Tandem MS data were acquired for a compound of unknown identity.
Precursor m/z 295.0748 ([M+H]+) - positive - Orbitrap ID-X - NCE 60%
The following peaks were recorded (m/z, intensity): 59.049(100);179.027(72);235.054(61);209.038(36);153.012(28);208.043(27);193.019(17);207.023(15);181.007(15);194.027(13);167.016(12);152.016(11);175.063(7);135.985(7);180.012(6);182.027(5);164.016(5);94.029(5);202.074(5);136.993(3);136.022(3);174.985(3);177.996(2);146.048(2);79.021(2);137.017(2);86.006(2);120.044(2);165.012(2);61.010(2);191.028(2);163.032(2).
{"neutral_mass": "294.0674", "precursor_ion": "C13H15N2O4S+", "fragments": "235.054 C11H11N2O2S+, 179.027 C8H7N2OS+, 59.049 C3H7O+", "formula": "C13H14N2O4S", "rdbe": "8", "groups": "amide, methoxy, benzene ring, thiazole", "smiles": "COC(C)C(=O)Nc1nc2cc3c(cc2s1)OCCO3"}
